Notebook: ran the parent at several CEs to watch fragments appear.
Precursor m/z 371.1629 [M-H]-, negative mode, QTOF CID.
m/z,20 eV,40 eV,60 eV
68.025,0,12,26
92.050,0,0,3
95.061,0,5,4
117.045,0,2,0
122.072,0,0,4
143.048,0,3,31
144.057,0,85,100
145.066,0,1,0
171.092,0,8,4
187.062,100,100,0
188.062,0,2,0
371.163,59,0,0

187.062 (C9H7N4O-) dominates at low energy and 144.057 (C8H6N3-) at high energy.
Based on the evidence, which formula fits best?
C21H20N6O
Can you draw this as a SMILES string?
Cc1nn(-c2ccccc2)c(C)c1CNC(=O)c1ccc(-n2cncn2)cc1
Q: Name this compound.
N-[(3,5-dimethyl-1-phenyl-1H-pyrazol-4-yl)methyl]-4-(1H-1,2,4-triazol-1-yl)benzamide
